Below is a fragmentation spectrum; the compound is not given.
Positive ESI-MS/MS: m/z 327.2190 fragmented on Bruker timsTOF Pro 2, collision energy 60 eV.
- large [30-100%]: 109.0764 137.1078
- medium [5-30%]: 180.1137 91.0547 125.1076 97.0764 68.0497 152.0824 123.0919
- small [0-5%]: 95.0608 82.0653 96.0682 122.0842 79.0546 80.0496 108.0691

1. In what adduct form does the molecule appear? [M+H]+
2. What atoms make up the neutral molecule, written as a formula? C19H26N4O
3. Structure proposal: C(C)n1nc(C)c(CNC(=O)N2CC(C)C2c2ccccc2)c1C
4. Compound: N-[(1-ethyl-3,5-dimethyl-1H-pyrazol-4-yl)methyl]-3-methyl-2-phenylazetidine-1-carboxamide
